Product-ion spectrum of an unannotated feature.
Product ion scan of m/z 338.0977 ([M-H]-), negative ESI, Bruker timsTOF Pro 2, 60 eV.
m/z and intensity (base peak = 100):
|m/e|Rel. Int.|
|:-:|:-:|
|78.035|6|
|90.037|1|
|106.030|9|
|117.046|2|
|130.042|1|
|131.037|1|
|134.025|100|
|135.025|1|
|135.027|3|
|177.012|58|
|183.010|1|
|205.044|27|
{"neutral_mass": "339.1041", "precursor_ion": "C18H16N3O2S-", "fragments": "205.044 C10H9N2OS-; 177.012 C8H5N2OS-; 134.025 C7H4NO2-; 106.030 C6H4NO-; 78.035 C5H4N-", "formula": "C18H17N3O2S", "rdbe": "12", "groups": "amide, benzene ring, thiophene, pyrimidine", "smiles": "CC(=O)Nc1ccc(Oc2ncnc3sc4c(c23)CCCC4)cc1", "name": "N-(4-{8-thia-4,6-diazatricyclo[7.4.0.0,2,7]trideca-1(9),2,4,6-tetraen-3-yloxy}phenyl)acetamide"}
